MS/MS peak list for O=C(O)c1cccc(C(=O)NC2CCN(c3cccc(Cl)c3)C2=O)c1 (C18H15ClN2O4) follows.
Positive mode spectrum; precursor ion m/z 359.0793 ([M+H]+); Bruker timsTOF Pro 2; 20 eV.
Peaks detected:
359.080/71  341.070/76  313.075/4  194.037/66  149.024/100  121.028/2
